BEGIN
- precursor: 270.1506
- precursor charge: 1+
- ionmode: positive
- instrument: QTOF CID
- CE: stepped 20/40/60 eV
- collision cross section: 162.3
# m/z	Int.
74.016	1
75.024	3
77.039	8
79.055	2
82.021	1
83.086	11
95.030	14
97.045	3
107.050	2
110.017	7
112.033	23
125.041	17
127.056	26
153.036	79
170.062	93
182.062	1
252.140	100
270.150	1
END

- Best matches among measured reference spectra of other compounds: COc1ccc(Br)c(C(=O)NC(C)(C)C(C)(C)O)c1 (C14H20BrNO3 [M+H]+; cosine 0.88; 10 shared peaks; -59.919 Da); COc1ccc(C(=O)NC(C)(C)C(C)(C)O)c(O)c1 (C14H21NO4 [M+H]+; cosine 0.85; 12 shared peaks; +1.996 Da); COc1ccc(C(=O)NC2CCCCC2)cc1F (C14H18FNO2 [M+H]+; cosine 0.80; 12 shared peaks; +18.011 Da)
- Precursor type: [M+H]+
- Formula: C14H20FNO3
- Which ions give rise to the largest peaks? 252.140 C14H19FNO2+, 170.062 C8H9FNO2+, 153.036 C8H6FO2+, 127.056 C7H8FO+, 125.041 C7H6FO+, 112.033 C6H5FO+, 95.030 C6H4F+, 83.086 C6H11+
- Elucidated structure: COc1cc(C(=O)NC(C)(C)C(C)(C)O)ccc1F
